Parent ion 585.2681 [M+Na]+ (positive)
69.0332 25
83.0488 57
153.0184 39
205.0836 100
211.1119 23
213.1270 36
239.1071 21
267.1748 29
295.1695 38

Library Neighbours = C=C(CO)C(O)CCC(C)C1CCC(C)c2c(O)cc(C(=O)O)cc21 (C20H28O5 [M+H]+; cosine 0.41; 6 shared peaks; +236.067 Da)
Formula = C30H42O10
Smiles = CCCC(=O)OC1C(C)CC2(OC(C)=O)C(=O)C3(C)C4CC(C)(C)C(OC(C)=O)C4C(=O)C3(C)C(OC(C)=O)C12
Instrument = Orbitrap ID-X
Collision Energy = 45% (normalized)
